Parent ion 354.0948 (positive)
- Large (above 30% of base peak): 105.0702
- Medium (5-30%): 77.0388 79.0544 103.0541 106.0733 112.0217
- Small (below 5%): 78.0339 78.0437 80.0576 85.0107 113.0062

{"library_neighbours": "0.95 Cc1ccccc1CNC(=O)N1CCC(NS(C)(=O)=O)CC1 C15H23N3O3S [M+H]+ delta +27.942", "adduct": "[M+H]+", "candidate_formulas": "C15H19N3O3S2 (+2.1 ppm), C12H12FN7O5 (-2.5 ppm), C12H23ClF3NOS2 (+3.8 ppm), C13H16N5O5P (-3.9 ppm), C13H16FN7S2 (-4.9 ppm); 100 CHNOPSFCl formulas within 10 ppm", "formula": "C15H19N3O3S2", "diagnostic_ions": "77.0388 = phenyl", "smiles": "Cc1ccc(CN(C)C(=O)NCc2ccc(S(N)(=O)=O)s2)cc1", "instrument": "Bruker timsTOF Pro 2", "collision_energy": "60 eV", "ccs": "180.2"}
